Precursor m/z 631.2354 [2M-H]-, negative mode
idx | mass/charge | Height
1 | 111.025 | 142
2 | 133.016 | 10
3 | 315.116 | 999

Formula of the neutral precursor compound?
C17H17FN2O3
How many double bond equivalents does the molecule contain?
10
Molecular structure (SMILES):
O=C(NCc1ccnc(OCC2CC2)c1)c1ccc(O)cc1F
Instrument:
Bruker timsTOF Pro 2
CE:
stepped 20/40/60 eV
Collision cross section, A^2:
284.6
